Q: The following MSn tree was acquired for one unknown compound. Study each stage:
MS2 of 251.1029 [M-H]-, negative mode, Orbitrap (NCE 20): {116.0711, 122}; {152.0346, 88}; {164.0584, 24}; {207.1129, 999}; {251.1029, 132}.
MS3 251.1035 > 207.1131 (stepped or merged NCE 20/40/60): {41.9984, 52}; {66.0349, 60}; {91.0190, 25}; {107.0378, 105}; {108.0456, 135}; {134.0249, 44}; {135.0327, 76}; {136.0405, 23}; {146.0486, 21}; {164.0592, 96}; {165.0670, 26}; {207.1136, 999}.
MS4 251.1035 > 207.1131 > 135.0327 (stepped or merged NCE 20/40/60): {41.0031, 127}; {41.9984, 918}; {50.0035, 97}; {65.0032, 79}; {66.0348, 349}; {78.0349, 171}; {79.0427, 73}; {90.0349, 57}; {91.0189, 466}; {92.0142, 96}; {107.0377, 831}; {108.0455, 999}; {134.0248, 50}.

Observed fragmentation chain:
C12H15N2O4- -(CO2)-> C11H15N2O2- -(C4H10N)-> C7H5NO2-
- Assigned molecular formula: C12H16N2O4
- Translate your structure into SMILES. CCCN(CC(=O)O)C(=O)c1ccc(C)[nH]c1=O
